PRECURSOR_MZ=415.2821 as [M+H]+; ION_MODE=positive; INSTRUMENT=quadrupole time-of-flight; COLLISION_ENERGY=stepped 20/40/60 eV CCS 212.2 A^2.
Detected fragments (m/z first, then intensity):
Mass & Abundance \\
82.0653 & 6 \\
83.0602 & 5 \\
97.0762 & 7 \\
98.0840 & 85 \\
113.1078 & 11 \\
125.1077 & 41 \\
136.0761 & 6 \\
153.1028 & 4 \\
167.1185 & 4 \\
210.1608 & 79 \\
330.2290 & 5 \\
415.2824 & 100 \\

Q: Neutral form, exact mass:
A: 414.2743
Q: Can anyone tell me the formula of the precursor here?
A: C22H35N6O2+
Q: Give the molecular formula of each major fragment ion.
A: 210.1608 C11H20N3O+; 136.0761 C8H10NO+; 125.1077 C7H13N2+; 113.1078 C6H13N2+; 98.0840 C5H10N2+; 97.0762 C5H9N2+; 83.0602 C4H7N2+; 82.0653 C5H8N+
Q: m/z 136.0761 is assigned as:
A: C8H10NO+
Q: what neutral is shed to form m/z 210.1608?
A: C11H15N3O
Q: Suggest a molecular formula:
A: C22H34N6O2
Q: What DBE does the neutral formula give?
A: 9
Q: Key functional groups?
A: amide, tertiary amine, aniline nitrogen, pyridine, piperazine
Q: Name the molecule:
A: N-cyclopropyl-2-(4-{3-oxo-3-[4-(pyridin-2-yl)piperazin-1-yl]propyl}piperazin-1-yl)propanamide
Q: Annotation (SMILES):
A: CC(C(=O)NC1CC1)N1CCN(CCC(=O)N2CCN(c3ccccn3)CC2)CC1
